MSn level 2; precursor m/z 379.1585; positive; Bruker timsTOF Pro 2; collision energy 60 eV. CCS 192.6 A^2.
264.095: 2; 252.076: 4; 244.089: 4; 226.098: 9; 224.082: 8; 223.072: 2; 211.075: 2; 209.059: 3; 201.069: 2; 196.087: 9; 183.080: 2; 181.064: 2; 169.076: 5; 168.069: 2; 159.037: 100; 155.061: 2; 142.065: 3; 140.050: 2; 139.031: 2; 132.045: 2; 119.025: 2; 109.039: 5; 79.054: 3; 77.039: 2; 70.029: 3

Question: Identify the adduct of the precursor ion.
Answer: [M+H]+
Question: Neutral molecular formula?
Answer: C18H20F2N4O3
Question: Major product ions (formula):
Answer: 226.098 C13H12N3O+; 196.087 C12H10N3+; 159.037 C6H5F2N2O+
Question: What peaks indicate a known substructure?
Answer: 77.039 = phenyl
Question: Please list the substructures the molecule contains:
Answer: amide; benzene ring; morpholine; pyrazole
Question: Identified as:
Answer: 5-(difluoromethyl)-1-methyl-N-[4-methyl-3-(morpholine-4-carbonyl)phenyl]-1H-pyrazole-4-carboxamide
Question: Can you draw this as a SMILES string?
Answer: Cc1ccc(NC(=O)c2cnn(C)c2C(F)F)cc1C(=O)N1CCOCC1
